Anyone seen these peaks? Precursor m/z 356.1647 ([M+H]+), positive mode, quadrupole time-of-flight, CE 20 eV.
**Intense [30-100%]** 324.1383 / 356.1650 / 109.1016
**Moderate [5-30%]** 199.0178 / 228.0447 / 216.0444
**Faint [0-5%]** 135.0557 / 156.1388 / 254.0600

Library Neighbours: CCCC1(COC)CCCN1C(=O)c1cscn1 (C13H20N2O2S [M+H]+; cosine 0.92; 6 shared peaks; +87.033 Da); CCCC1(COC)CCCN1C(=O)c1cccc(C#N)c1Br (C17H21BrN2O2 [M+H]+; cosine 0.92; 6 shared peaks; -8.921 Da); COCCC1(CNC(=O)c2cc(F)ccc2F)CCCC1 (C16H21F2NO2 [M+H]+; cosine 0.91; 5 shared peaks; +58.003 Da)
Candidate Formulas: C18H27Cl2N3 (-2.2 ppm), C16H25N3O4S (+2.4 ppm), C19H21F4NO (+4.2 ppm), C16H28ClF2NOS (+7.3 ppm), C11H23F2N7O2S (-7.8 ppm); 59 CHNOPSFCl formulas within 10 ppm
Formula: C16H25N3O4S
Rdbe: 6
Smiles: C1(CCC)(COC)CCCN1C(=O)c1ccc(S(=O)(=O)NC)nc1
Name: 5-[2-(methoxymethyl)-2-propylpyrrolidine-1-carbonyl]-N-methylpyridine-2-sulfonamide
